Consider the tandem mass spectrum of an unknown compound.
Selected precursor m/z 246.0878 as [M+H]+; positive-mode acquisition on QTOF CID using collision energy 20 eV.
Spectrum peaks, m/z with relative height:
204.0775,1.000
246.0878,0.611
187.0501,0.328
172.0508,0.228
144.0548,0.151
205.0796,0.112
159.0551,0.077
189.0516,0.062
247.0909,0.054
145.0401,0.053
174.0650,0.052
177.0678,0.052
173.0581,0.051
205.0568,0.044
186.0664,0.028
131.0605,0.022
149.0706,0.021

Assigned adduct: [M+H]+. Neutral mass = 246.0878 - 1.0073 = 245.0805 Da.
Only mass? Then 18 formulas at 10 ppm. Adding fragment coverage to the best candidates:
C5H17ClN5O2P -1.3 ppm, 80%
C12H11N3O3 +2.0 ppm, 89%
C10H16NO4P -4.8 ppm, 79%
C7H12ClN7O +5.5 ppm, 79%
The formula C12H11N3O3 best accounts for the observed fragments, at +2.0 ppm and RDBE 9.
What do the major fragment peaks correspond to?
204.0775 C10H10N3O2+, loss of C2H2O
187.0501 C10H7N2O2+, loss of C2H5NO
174.0650 C9H8N3O+, loss of C3H4O2
172.0508 C9H6N3O+, loss of C3H6O2
159.0551 C9H7N2O+, loss of C3H5NO2
Our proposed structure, n1oc(C)nc1COc1ccc(C#N)cc1OC, matches the formula C12H11N3O3.
